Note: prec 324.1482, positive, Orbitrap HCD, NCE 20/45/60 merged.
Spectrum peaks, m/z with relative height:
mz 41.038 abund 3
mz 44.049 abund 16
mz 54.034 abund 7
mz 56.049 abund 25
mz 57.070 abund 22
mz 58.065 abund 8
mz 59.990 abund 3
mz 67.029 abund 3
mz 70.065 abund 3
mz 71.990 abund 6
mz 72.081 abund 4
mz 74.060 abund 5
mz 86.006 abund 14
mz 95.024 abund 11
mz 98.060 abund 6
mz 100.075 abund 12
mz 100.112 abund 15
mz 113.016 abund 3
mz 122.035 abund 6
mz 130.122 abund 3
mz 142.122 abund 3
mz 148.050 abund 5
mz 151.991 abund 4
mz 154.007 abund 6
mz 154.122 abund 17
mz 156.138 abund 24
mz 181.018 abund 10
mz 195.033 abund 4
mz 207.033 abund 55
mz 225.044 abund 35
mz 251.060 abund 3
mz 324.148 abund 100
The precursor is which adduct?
[M+H]+
What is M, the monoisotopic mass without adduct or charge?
323.1416
Parent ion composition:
C14H22N5O2S+
Annotated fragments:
225.044 C8H9N4O2S+, 207.033 C8H7N4OS+, 56.049 C3H6N+
Determine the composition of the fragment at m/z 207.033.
C8H7N4OS+
Precursor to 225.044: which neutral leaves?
C6H13N
Which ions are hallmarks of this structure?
100.075 = methylene-morpholinium; 57.070 = butyl cation
Neutral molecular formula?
C14H21N5O2S
Calc. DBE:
7
Contained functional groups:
tertiary amine; aniline nitrogen; morpholine
Give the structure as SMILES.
CC(C)CN1CCOC(CNc2nnc(-c3ccon3)s2)C1
Which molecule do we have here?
N-{[4-(2-methylpropyl)morpholin-2-yl]methyl}-5-(1,2-oxazol-3-yl)-1,3,4-thiadiazol-2-amine
